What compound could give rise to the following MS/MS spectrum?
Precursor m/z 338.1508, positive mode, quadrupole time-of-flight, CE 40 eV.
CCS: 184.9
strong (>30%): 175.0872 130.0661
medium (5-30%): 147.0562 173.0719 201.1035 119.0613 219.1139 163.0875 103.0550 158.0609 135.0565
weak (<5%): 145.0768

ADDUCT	[M+H]+
NEUTRAL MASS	337.1426
FORMULA	C19H19N3O3
RDBE	12
SMILES	CCn1c(=O)n(CC(O)COc2ccc(C#N)cc2)c2ccccc21
